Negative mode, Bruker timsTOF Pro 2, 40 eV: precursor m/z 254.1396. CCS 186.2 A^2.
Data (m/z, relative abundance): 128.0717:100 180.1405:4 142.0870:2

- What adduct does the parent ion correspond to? [M-H]-
- From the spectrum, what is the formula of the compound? C13H21NO4
- Which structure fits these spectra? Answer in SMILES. O=C(O)CC1CCCN1C(=O)CC1CCCCO1
